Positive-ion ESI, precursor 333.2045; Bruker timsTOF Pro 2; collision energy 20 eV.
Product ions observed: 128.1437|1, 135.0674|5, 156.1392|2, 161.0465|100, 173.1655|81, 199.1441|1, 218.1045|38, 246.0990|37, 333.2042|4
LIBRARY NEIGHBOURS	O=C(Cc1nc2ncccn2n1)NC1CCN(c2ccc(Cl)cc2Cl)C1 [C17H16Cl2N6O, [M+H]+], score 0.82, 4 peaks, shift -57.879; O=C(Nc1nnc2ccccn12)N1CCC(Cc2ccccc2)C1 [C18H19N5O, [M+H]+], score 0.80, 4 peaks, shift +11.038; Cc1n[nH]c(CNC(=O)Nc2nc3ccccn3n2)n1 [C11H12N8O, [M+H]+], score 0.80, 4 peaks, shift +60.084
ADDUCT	[M+H]+
FORMULA	C16H24N6O2
PRECURSOR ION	C16H25N6O2+
FRAGMENTS	246.0990 C11H12N5O2+, 218.1045 C10H12N5O+, 173.1655 C9H21N2O+, 161.0465 C7H5N4O+, 135.0674 C6H7N4+
GROUPS	amide; urea; pyridine
SMILES	CC(C)(C)CNC(=O)C(C)(C)NC(=O)Nc1nc2ccccn2n1
